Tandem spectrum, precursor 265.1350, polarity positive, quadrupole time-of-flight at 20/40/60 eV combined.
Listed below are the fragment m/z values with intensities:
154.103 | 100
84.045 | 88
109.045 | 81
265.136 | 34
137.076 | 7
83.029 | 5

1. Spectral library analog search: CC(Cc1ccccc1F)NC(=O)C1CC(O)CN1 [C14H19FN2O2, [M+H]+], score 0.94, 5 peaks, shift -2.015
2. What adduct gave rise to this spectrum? [M+H]+
3. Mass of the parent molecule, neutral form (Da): 264.1274
4. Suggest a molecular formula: C14H17FN2O2
5. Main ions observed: 154.103 C9H13FN+; 137.076 C9H10F+; 109.045 C7H6F+; 84.045 C4H6NO+
6. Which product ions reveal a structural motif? 109.045 = fluorobenzyl
7. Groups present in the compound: amide, lactam, benzene ring, aryl fluoride
8. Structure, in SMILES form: C(CCc1cccc(F)c1)NC(=O)C1CCC(=O)N1
